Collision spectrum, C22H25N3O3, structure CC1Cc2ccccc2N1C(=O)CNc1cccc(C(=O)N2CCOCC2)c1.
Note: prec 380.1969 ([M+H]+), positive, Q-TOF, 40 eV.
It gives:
strong (>30%): 219.113 [C12H15N2O2+]
medium (5-30%): 134.097 [C9H12N+] 134.060 [C8H8NO+] 132.045 [C8H6NO+] 106.066 [C7H8N+]
weak (<5%): 293.129 [C18H17N2O2+] 265.135 [C17H17N2O+] 237.139 [C16H17N2+] 132.081 [C9H10N+]
